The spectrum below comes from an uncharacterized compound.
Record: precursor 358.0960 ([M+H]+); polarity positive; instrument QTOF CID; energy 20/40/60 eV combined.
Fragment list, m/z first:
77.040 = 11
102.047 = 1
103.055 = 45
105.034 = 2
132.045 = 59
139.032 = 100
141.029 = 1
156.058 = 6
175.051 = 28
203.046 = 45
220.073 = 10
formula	C18H16ClN3O3
name	N-[(1R)-1-(2-chlorophenyl)ethyl]-2-(2,4-dioxo-1,2,3,4-tetrahydroquinazolin-1-yl)acetamide
smiles	CC(NC(=O)Cn1c(=O)[nH]c(=O)c2ccccc21)c1ccccc1Cl
